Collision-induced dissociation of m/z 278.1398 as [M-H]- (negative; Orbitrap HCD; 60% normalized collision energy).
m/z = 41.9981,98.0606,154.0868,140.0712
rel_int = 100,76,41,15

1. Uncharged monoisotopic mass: 279.1471
2. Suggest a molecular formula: C15H21NO4
3. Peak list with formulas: 154.0868 C8H12NO2-, 140.0712 C7H10NO2-, 98.0606 C5H8NO-, 41.9981 CNO-
4. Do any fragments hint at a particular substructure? 41.9981 = cyanate
5. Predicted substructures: carboxylic acid; amide
6. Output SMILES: C1(C(=O)NC2CC=CCC2C(=O)O)CCC2CC1CO2
